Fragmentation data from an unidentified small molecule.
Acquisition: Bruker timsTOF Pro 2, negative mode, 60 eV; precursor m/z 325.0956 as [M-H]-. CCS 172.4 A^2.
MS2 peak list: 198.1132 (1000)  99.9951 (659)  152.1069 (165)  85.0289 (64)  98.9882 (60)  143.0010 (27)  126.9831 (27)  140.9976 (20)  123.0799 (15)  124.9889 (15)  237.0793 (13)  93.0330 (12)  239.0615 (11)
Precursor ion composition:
C15H18ClN2O4-
Write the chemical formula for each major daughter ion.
198.1132 C10H16NO3-; 152.1069 C9H14NO-; 99.9951 C4H3ClN-
What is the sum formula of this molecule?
C15H19ClN2O4
Which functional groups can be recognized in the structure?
carboxylic acid, amide, piperidine, aryl chloride
Name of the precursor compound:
(2R,5S)-5-[1-(4-chloro-1H-pyrrole-2-carbonyl)piperidin-4-yl]oxolane-2-carboxylic acid
Translate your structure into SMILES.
O=C(O)C1CCC(C2CCN(C(=O)c3cc(Cl)c[nH]3)CC2)O1
